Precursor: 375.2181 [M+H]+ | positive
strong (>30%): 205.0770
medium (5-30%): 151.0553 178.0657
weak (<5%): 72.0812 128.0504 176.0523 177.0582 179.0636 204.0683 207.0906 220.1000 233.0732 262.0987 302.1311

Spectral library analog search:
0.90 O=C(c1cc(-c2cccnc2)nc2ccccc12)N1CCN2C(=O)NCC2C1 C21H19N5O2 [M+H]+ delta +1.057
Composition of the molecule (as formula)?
C23H26N4O
Assign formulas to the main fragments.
205.0770 C14H9N2+
Determine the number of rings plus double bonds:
13
Annotated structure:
c12ccccc1nc(-c1ccncc1)cc2C(=O)N1CCC(CN(C)CC)C1
Instrument:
Bruker timsTOF Pro 2
Energy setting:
60 eV
CCS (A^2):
197.2
